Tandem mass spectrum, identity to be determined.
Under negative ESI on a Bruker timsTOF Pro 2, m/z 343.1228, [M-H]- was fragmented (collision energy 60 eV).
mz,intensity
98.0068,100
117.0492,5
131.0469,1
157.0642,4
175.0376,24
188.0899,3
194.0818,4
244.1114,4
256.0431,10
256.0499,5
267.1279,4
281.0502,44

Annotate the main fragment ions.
281.0502 C14H9N4OS-; 175.0376 C8H5N3O2-; 98.0068 C4H4NS-
So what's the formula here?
C17H20N4O2S
Key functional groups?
amide, aniline nitrogen, benzene ring, piperidine, thiazole
Can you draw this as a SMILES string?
Cc1ncc(C(=O)Nc2ccc(C(N)=O)c(N3CCCCC3)c2)s1
